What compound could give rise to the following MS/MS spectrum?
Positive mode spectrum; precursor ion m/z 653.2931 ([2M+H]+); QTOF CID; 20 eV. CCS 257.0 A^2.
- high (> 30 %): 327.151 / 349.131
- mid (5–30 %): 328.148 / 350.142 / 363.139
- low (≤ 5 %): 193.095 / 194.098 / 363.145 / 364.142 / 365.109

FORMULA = C19H19FN2O2
SMILES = CN1CCOc2ccc(C(=O)NC3CCc4cc(F)ccc43)cc21
